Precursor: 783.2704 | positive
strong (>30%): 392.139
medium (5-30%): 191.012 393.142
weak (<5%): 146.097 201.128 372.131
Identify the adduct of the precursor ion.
[2M+H]+
Composition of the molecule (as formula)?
C20H17F4N3O
What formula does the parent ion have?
C40H35F8N6O2+
Proposed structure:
Cc1ccc(C)c(-n2ncc(NC(=O)c3ccc(F)cc3C(F)(F)F)c2C)c1
Proper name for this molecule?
N-[1-(2,5-dimethylphenyl)-5-methyl-1H-pyrazol-4-yl]-4-fluoro-2-(trifluoromethyl)benzamide
MS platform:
Bruker timsTOF Pro 2
Which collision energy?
60 eV
Collision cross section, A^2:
278.2
